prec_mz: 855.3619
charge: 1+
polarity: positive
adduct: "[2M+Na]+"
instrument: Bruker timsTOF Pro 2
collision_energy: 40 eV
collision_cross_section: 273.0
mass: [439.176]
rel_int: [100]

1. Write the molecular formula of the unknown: C21H25FN4O4
